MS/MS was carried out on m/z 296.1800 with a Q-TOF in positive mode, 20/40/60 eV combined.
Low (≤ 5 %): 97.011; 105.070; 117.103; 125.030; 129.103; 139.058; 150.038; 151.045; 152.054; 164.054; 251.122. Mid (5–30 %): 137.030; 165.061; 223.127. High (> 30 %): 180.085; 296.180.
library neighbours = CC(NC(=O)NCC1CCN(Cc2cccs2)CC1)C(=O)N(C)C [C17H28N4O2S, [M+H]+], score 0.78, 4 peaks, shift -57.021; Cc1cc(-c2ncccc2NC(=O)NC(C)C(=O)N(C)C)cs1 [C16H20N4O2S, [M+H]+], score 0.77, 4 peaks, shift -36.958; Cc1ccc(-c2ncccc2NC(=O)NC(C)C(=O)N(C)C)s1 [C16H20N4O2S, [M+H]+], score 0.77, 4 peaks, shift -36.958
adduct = [M+H]+
formula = C15H25N3OS
name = 2-{[(6,6-dimethyl-4,5,6,7-tetrahydro-1,3-benzothiazol-2-yl)methyl](methyl)amino}-N,N-dimethylacetamide
smiles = CN(CC(=O)N(C)C)Cc1nc2c(s1)CC(C)(C)CC2
